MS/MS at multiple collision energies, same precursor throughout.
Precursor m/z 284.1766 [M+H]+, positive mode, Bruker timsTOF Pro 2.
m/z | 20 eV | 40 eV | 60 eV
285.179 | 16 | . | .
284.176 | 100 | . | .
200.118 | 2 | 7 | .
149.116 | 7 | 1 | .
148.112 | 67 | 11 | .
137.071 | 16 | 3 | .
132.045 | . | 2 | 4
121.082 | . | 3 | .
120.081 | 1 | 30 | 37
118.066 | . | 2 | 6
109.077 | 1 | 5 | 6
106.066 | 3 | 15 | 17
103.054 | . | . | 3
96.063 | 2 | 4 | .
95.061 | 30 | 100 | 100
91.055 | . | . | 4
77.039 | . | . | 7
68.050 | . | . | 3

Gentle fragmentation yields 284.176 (C17H22N3O+) as the main ion, while stronger fragmentation makes 95.061 (C5H7N2+) the main ion.
{"fragments": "148.112 C10H14N+; 137.071 C7H9N2O+; 120.081 C8H10N+; 106.066 C7H8N+; 95.061 C5H7N2+", "formula": "C17H21N3O", "name": "1-(2-methyl-1,2,3,4-tetrahydroquinolin-1-yl)-3-(1-methyl-1H-pyrazol-4-yl)propan-1-one", "smiles": "CC1CCc2ccccc2N1C(=O)CCc1cnn(C)c1"}
